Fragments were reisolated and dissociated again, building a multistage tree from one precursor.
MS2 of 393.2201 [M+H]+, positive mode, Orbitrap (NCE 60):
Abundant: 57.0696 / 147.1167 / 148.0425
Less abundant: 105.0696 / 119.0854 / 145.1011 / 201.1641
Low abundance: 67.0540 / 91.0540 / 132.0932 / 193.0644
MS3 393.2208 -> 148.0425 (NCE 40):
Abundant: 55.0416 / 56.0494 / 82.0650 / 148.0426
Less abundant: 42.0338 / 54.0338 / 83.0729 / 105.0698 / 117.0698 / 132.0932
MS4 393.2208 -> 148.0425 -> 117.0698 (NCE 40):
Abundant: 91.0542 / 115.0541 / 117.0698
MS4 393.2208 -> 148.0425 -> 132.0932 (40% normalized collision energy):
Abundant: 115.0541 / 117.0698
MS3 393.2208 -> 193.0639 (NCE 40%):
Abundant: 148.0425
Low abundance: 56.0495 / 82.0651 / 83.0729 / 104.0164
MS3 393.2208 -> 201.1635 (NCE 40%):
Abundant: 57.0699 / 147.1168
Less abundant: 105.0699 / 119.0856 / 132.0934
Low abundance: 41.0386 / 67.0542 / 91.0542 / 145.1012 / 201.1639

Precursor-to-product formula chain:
C21H33N2O3S+ -(C16H23NO)-> C5H10NO2S+
C21H33N2O3S+ -(C15H20)-> C6H13N2O3S+
C21H33N2O3S+ -(C6H12N2O3S)-> C15H21+
1. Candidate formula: C21H32N2O3S
2. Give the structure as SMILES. CC(C)(C)c1ccc(C2(NC(=O)CN3CCS(=O)(=O)CC3)CCCC2)cc1
